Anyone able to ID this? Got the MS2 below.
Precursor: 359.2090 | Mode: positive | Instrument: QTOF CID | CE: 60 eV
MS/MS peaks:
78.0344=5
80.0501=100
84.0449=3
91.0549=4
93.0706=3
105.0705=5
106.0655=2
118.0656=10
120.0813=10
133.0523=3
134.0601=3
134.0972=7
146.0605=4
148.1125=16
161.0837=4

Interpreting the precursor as [M+H]+ gives M = 359.2090 - 1.0073, i.e. 358.2017 Da.
Formula: C19H26N4O3, +3.4 ppm, RDBE 9 (one of 43 candidates at 10 ppm).
Fragment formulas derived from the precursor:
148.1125 C10H14N+, loss of C9H13N3O3
146.0605 C9H8NO+, loss of C10H19N3O2
134.0972 C9H12N+, loss of C10H15N3O3
120.0813 C8H10N+, loss of C11H17N3O3
118.0656 C8H8N+, loss of C11H19N3O3
105.0705 C8H9+, loss of C11H18N4O3
91.0549 C7H7+, loss of C12H20N4O3
80.0501 C5H6N+, loss of C14H21N3O3
78.0344 C5H4N+, loss of C14H23N3O3
Substructures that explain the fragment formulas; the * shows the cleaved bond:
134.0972 *N(CC)c1ccccc1C
91.0549 *c1ccccc1C
Identified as CCN(C(=O)CN1CC(OC)CC1c1nc(C)no1)c1ccccc1C (molecular formula C19H26N4O3).
